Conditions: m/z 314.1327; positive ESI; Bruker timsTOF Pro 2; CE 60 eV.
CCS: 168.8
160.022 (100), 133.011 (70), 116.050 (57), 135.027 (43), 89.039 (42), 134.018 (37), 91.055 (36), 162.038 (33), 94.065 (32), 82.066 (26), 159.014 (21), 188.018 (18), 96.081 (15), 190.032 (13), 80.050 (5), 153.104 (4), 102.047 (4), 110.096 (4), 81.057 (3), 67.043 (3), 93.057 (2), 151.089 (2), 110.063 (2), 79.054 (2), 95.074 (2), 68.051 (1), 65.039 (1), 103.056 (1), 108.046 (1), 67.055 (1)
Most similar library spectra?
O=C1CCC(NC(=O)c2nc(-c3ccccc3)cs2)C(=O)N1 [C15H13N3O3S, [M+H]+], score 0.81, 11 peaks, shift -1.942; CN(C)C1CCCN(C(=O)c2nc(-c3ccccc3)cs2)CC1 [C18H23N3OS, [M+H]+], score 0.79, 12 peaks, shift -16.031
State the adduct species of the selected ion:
[M+H]+
Which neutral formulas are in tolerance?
C17H19N3OS (+1.7 ppm), C12H25FNO3PS (-7.2 ppm), C11H24ClN3O3S (+8.7 ppm), C14H23N3OS2 (-9.0 ppm); 36 CHNOPSFCl formulas within 10 ppm
Which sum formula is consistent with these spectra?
C17H19N3OS
Formula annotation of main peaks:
162.038 C9H8NS+, 160.022 C9H6NS+, 94.065 C6H8N+, 91.055 C7H7+, 82.066 C5H8N+
Which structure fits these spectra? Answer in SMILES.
CN1CC2CN(C(=O)c3nc(-c4ccccc4)cs3)CC2C1
